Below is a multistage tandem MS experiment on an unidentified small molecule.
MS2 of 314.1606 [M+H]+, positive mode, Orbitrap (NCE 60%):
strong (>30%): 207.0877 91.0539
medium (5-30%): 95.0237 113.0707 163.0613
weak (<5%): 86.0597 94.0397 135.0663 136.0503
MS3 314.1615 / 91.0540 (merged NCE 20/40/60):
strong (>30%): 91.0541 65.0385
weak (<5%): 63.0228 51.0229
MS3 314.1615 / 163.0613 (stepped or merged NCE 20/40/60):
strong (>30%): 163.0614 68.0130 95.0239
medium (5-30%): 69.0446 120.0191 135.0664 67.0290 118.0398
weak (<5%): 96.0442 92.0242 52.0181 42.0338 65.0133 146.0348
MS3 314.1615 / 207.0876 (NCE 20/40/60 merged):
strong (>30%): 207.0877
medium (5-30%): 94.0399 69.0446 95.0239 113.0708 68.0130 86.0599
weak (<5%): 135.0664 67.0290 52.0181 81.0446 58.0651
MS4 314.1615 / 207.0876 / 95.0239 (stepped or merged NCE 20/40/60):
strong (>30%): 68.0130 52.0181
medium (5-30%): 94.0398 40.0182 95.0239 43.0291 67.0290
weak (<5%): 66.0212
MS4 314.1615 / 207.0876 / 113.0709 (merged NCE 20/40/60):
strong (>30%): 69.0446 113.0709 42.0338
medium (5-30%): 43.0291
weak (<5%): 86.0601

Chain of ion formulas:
C16H20N5O2+, minus C9H13N5O2 gives C7H7+
C16H20N5O2+, minus C9H13NO gives C7H7N4O+
C16H20N5O2+, minus C7H9N gives C9H11N4O2+
FORMULA: C16H19N5O2
SMILES: Nc1nc(N2CCOCC2)ncc1C(=O)NCc1ccccc1
NAME: 4-AMINO-N-BENZYL-2-(MORPHOLIN-4-YL)PYRIMIDINE-5-CARBOXAMIDE
